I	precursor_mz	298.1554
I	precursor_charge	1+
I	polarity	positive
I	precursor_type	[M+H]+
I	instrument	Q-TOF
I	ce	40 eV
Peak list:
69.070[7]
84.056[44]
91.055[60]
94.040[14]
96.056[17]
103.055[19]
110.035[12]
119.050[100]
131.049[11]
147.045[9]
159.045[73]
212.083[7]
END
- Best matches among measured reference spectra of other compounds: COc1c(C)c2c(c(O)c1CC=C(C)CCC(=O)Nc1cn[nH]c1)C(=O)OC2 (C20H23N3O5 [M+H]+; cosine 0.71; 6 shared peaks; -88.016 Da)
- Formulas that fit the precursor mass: C10H19N9S (-1.0 ppm), C17H19N3O2 (+1.3 ppm), C12H22F3N3S (-1.8 ppm), C12H25FNO4P (-8.1 ppm), C10H24FN5S2 (+8.1 ppm); 22 CHNOPSFCl formulas within 10 ppm
- From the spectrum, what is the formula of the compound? C17H19N3O2
- Main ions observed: 119.050 C8H7O+, 103.055 C8H7+, 96.056 C4H6N3+, 91.055 C7H7+, 84.056 C3H6N3+
- Best-matching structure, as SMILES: CC(C1CC1)n1nccc1NC(=O)C1COc2ccccc21
